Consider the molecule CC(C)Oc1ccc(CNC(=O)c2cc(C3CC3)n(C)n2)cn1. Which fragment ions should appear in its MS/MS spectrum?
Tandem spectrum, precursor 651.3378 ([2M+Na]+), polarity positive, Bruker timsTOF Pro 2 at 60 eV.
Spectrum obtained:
337.1639  1000 = C17H22N4NaO2+; 295.1188  166; 124.0842  23
